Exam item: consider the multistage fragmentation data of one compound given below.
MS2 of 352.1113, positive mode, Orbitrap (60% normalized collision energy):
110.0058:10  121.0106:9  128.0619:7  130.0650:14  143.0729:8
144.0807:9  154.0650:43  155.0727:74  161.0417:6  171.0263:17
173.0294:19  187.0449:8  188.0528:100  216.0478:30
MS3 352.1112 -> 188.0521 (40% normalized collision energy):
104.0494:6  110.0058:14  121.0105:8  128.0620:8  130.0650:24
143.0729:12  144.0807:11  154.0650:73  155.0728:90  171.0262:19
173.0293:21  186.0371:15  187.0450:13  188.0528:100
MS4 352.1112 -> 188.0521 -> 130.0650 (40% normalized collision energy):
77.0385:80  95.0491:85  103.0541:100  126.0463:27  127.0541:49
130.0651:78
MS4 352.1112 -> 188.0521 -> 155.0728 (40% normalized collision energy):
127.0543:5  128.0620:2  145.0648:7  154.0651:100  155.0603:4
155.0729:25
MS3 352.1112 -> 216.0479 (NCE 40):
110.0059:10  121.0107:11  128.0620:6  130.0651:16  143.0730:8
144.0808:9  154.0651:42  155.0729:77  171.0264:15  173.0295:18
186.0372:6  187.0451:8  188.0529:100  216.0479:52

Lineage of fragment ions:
C19H18N3O2S+ -(C8H8N2O2)-> C11H10NS+ -(C2H2S)-> C9H8N+
C19H18N3O2S+ -(C8H8N2O2)-> C11H10NS+ -(HS)-> C11H9N+
C19H18N3O2S+ -(C7H8N2O)-> C12H10NOS+
What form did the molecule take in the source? [M+H]+
Which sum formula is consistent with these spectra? C19H17N3O2S
Write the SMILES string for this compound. NC(=O)c1cccc(NC(=O)c2c(-n3cccc3)sc3c2CCC3)c1
